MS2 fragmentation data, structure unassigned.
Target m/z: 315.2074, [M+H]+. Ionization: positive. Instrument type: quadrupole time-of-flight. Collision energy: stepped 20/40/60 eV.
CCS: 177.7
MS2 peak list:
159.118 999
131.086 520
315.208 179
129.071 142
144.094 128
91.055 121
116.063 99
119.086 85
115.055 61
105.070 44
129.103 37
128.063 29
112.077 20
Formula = C19H26N2O2
Smiles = Cc1cc(C)cc(C2(C(=O)N3CCC(C(N)=O)CC3)CCC2)c1
Name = 1-[1-(3,5-dimethylphenyl)cyclobutanecarbonyl]piperidine-4-carboxamide
